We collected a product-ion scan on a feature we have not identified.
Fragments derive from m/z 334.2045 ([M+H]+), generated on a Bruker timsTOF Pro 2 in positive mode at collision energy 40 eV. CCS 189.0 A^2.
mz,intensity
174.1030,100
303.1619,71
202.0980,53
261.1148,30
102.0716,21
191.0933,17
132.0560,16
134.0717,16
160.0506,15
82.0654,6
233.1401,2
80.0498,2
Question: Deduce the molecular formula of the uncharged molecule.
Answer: C17H24FN5O
Question: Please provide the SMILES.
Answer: CNCC1CC(F)CN1C(=O)c1cc(C)nc2c1cnn2C(C)C
